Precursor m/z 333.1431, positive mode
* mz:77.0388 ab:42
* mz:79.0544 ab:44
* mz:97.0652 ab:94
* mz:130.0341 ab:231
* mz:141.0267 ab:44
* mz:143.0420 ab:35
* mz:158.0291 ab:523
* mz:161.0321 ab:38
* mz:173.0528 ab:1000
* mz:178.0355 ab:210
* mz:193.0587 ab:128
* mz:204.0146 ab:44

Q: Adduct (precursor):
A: [M+H]+
Q: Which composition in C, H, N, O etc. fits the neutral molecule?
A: C15H19F3N2O3
Q: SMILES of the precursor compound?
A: COc1cc(C(F)(F)F)ncc1NC(=O)CCC1CCCOC1
Q: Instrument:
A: Bruker timsTOF Pro 2
Q: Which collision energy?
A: 60 eV
Q: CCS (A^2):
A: 174.5
